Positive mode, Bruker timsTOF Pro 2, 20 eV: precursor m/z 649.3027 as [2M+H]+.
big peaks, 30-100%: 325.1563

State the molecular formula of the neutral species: C19H20N2O3
Ion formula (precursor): C38H41N4O6+
